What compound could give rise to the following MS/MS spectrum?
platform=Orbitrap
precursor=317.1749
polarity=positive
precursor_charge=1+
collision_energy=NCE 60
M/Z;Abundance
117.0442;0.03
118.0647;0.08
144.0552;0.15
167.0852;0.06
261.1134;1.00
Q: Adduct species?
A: [M+H]+
Q: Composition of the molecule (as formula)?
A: C20H20N4
Q: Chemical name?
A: 1-sec-butyl-2-(4-methylphenyl)-1H-imidazo[4,5-b]quinoxaline
Q: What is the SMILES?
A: CCC(C)n1c(-c2ccc(C)cc2)nc2nc3ccccc3nc21
